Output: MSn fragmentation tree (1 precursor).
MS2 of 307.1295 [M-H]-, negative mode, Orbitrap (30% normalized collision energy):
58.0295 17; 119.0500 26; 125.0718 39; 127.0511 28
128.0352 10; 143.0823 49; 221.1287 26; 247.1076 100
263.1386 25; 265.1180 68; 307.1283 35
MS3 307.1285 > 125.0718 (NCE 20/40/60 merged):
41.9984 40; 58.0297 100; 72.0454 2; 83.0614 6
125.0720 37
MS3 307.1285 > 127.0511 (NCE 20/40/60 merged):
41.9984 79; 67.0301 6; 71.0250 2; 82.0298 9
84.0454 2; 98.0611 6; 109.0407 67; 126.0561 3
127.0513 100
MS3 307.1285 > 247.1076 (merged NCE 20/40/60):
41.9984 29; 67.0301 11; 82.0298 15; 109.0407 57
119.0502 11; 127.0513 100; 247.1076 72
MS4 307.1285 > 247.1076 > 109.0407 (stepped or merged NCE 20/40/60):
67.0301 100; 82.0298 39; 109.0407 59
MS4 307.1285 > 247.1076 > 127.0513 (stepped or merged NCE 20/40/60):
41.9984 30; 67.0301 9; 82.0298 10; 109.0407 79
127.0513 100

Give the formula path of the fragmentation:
C15H19N2O5- -(C9H10O4)-> C6H9N2O-
C15H19N2O5- -(C10H12O3)-> C5H7N2O2-
C15H19N2O5- -(C2H4O2)-> C13H15N2O3- -(C8H10O2)-> C5H5N2O-
C15H19N2O5- -(C2H4O2)-> C13H15N2O3- -(C8H8O)-> C5H7N2O2-
What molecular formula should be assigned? C15H20N2O5
Which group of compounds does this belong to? 1-hydroxy-2-unsubstituted benzenoids
Proposed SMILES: CC(=O)NC(CCC(=O)O)C(=O)NCCc1ccc(O)cc1
